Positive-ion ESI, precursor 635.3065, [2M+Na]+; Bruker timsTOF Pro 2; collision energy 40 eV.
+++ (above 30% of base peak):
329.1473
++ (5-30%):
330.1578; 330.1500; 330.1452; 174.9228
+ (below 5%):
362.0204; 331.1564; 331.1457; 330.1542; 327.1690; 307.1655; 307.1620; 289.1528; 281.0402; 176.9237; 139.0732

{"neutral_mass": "306.1580", "formula": "C16H22N2O4", "precursor_ion": "C32H44N4NaO8+", "fragments": "329.1473 C16H22N2NaO4+", "smiles": "CCc1cccnc1C(=O)NCC(C(=O)O)C1CCOCC1", "name": "3-[(3-ethylpyridin-2-yl)formamido]-2-(oxan-4-yl)propanoic acid"}
